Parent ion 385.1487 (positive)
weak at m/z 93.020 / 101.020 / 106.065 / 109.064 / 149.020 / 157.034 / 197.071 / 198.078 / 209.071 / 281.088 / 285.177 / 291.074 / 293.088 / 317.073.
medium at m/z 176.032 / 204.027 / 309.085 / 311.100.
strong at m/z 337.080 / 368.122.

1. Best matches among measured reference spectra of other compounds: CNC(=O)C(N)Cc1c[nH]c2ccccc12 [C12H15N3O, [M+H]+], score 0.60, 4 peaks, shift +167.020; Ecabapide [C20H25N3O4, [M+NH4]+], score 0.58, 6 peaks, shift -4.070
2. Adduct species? [M+NH4]+
3. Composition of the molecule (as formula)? C17H16F3N3O3
4. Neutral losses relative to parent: H3N (ammonia from the adduct) to 368.122
5. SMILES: CNC(=O)c1ccc(C)c(NC(=O)c2ccnc(OCC(F)(F)F)c2)c1
6. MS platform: Bruker timsTOF Pro 2
7. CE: stepped 20/40/60 eV
8. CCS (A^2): 266.2
